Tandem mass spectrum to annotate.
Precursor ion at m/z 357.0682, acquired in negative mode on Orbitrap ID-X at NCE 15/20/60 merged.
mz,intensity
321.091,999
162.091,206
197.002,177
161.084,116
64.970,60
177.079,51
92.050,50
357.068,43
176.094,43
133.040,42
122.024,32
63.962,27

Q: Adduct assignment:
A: [M+Cl]-
Q: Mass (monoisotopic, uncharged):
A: 322.0987
Q: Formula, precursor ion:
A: C15H18ClN2O4S-
Q: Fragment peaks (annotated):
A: 321.091 C15H17N2O4S-, 92.050 C6H6N-, 64.970 HO2S-
Q: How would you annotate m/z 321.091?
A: C15H17N2O4S-
Q: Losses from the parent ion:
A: ClH (hydrogen chloride) to 321.091
Q: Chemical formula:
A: C15H18N2O4S
Q: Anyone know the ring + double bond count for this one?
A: 8
Q: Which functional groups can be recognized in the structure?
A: amide; sulfonamide; benzene ring; furan
Q: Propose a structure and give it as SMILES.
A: CCCC(=O)Nc1ccc(S(=O)(=O)NCc2ccco2)cc1
